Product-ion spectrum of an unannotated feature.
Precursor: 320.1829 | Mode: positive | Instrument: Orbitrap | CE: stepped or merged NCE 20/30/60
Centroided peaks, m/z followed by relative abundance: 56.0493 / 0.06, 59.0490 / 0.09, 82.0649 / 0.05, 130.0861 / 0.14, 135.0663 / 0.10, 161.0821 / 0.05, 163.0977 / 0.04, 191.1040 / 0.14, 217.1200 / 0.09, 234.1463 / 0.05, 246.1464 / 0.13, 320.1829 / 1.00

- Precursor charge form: [M+H]+
- Formula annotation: C14H21N7O2
- Anyone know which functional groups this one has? amide, aniline nitrogen, piperazine, pyrimidine
- Proposed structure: CCOCC(=O)N1CCN(c2ncnc3c2nnn3CC)CC1
